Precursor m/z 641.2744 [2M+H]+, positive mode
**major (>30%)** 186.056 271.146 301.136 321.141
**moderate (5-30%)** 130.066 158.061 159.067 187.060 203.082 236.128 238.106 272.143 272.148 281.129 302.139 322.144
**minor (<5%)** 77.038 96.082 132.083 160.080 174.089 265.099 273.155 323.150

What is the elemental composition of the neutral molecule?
C17H18F2N2O2
Any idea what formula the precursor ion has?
C34H37F4N4O4+
Annotate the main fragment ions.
321.141 C17H19F2N2O2+; 130.066 C6H9FNO+; 96.082 C6H10N+; 77.038 C6H5+
Anyone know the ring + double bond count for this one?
9
Any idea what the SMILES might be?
Cc1c(C(=O)NCC2C(C)(C)C2(F)F)c2ccccc2[nH]c1=O
Which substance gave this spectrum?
N-[(2,2-difluoro-3,3-dimethylcyclopropyl)methyl]-3-methyl-2-oxo-1,2-dihydroquinoline-4-carboxamide
Instrument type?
Bruker timsTOF Pro 2
Collision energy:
60 eV
Collision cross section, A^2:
243.7
